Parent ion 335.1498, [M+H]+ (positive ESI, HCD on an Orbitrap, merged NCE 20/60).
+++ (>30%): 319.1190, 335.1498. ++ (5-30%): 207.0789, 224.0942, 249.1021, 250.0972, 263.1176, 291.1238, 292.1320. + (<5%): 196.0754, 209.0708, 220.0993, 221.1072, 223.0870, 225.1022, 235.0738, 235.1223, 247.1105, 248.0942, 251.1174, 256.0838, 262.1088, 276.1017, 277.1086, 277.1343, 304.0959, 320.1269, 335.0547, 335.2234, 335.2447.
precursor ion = C19H19N4O2+
fragments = 319.1190 C18H15N4O2+; 291.1238 C17H15N4O+; 263.1176 C17H15N2O+; 250.0972 C15H12N3O+; 224.0942 C14H12N2O+
formula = C19H18N4O2
rdbe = 13
class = Organoheterocyclic compounds > Benzimidazoles > Phenylbenzimidazoles
groups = lactam, methoxy, benzene ring, imidazole
smiles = COc1ccc(-c2nc3ccc(C4=NNC(=O)CC4C)cc3[nH]2)cc1
name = pimobendan
